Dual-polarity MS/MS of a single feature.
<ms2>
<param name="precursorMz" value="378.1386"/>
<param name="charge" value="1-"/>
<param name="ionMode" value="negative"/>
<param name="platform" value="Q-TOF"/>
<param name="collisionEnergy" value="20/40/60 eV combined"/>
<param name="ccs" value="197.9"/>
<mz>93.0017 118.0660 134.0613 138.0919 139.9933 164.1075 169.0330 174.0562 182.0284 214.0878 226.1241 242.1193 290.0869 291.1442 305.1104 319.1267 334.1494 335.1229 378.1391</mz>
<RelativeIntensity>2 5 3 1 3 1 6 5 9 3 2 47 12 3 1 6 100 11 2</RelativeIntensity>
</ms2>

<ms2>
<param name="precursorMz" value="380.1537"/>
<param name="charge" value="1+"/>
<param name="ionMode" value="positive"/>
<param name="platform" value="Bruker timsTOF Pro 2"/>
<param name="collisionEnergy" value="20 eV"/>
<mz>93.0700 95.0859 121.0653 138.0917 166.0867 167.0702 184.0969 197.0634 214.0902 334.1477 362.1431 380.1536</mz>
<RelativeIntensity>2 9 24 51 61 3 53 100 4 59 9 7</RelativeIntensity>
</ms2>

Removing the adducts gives 379.1459 from 378.1386 as [M-H]-, 379.1464 from 380.1537 as [M+H]+.
Q: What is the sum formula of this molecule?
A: C19H25NO5S
Q: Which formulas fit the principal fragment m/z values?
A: from the [M+H]+ precursor, 334.1477 C18H24NO3S+, 197.0634 C10H13O2S+, 184.0969 C9H14NO3+, 166.0867 C9H12NO2+, 138.0917 C8H12NO+
Q: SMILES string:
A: CCS(=O)(=O)c1ccc(C(C)NC(=O)C2(C(=O)O)CC3(CCC3)C2)cc1
